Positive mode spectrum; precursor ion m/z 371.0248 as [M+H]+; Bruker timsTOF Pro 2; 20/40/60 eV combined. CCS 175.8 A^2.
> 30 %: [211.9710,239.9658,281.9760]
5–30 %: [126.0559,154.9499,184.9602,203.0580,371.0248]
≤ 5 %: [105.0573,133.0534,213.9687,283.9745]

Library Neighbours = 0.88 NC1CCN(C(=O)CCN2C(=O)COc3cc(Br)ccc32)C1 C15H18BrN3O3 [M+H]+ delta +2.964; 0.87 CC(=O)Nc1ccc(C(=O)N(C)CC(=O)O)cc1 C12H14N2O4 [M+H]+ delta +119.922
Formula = C14H15BrN2O5
Smiles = CN(CC(=O)O)C(=O)CCN1C(=O)COc2cc(Br)ccc21
Name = 2-[3-(7-bromo-3-oxo-3,4-dihydro-2H-1,4-benzoxazin-4-yl)-N-methylpropanamido]acetic acid
